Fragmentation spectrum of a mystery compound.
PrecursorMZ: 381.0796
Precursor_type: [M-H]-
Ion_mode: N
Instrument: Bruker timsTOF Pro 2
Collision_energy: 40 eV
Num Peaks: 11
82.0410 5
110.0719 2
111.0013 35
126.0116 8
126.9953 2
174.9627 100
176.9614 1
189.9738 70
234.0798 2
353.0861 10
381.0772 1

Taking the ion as [M-H]-, the neutral mass is 381.0796 + 1.0073 = 382.0869 Da.
Within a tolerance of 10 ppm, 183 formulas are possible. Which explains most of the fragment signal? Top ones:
C13H13F2N8O2P +0.4 ppm, 100%
C11H16F2N6O5S -0.6 ppm, 100%
C16H19ClN4O3S +0.6 ppm, 100%
C15H19N4O4PS +1.1 ppm, 100%
C10H22F3N4O2PS2 -1.3 ppm, 100%
Coverage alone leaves C16H19ClN4O3S and C13H13F2N8O2P tied. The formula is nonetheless C16H19ClN4O3S (+0.6 ppm, RDBE 9).
Explained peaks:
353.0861 C15H18ClN4O2S-, loss of carbon monoxide (CO)
189.9738 C6H5ClNO2S-, loss of C10H13N3O
174.9627 C6H4ClO2S-, loss of C10H14N4O
111.0013 C6H4Cl-, loss of C10H14N4O3S
82.0410 C3H4N3-, loss of C13H14ClNO3S
Suggested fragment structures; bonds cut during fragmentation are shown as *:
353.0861 *C(CCCN(*)c1ccnn1CC)NS(=O)(=O)c1ccc(Cl)cc1
189.9738 *NS(=O)(=O)c1ccc(Cl)cc1
174.9627 *S(=O)(=O)c1ccc(Cl)cc1
111.0013 *c1ccc(Cl)cc1
Compound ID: 4-chloro-N-[1-(1-ethyl-1H-pyrazol-5-yl)-2-oxopiperidin-3-yl]benzene-1-sulfonamide; molecular formula C16H19ClN4O3S; SMILES CCn1nccc1N1CCCC(NS(=O)(=O)c2ccc(Cl)cc2)C1=O
